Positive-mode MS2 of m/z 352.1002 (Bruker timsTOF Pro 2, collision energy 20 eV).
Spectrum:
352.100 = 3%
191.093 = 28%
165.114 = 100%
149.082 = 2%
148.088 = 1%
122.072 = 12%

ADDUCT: [M+H]+
FORMULA: C15H18ClN5OS
SMILES: O=C(NCCc1ccc(Cl)s1)N1CCN(c2ncccn2)CC1
